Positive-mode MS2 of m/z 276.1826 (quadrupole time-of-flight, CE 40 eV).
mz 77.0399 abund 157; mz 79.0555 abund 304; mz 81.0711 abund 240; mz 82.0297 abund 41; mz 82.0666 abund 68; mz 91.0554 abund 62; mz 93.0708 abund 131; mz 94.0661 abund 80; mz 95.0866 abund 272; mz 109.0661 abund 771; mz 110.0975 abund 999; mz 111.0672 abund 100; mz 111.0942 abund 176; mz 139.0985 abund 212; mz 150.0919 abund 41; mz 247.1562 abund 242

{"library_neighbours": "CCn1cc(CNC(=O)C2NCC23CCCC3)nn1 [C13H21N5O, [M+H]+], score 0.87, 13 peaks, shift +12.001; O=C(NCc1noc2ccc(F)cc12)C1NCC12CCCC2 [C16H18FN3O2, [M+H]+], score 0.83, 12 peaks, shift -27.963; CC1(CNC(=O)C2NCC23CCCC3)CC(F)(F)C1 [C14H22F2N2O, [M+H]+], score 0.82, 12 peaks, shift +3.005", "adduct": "[M+H]+", "formula": "C14H21N5O", "groups": "amide, secondary amine", "smiles": "O=C(C1NCC12CCCC2)N1CCCn2nncc2C1"}
